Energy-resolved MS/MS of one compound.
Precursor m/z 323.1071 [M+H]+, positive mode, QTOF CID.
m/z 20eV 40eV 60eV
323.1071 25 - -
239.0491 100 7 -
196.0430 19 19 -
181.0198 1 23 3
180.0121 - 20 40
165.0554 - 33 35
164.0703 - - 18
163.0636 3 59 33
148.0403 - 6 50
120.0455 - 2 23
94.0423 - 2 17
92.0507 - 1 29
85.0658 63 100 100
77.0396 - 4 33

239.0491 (C10H11N2O3S+) is most intense at low collision energy but is overtaken by 85.0658 (C5H9O+) at high collision energy.
1. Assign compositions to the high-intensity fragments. 239.0491 C10H11N2O3S+, 94.0423 C6H6O+, 85.0658 C5H9O+, 77.0396 C6H5+
2. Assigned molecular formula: C15H18N2O4S
3. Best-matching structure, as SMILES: COc1ccc(-c2nnc(SC3CC(OC)C3)o2)cc1OC
4. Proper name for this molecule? 2-(3,4-dimethoxyphenyl)-5-[(3-methoxycyclobutyl)sulfanyl]-1,3,4-oxadiazole
